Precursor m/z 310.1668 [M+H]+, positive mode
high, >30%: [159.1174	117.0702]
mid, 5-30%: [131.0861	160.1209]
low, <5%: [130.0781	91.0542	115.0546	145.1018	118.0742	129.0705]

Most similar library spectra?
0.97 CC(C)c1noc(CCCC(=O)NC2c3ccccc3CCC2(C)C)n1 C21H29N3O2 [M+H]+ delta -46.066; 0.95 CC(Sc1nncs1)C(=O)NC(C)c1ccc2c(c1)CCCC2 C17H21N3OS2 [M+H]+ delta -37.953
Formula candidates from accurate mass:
C17H19N5O (+1.8 ppm), C14H20FN5O2 (-1.9 ppm), C12H19F4N5 (+6.0 ppm), C16H23NO5 (+6.1 ppm), C12H25FN3O3P (-7.2 ppm); 21 CHNOPSFCl formulas within 10 ppm
Determine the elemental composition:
C17H19N5O
Which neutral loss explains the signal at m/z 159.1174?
C5H5N5O
Inferred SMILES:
n1ncn(CC(=O)NC(C)c2ccc3c(c2)CCCC3)c1C#N
Instrument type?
Bruker timsTOF Pro 2
CE:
40 eV
Collision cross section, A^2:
189.2
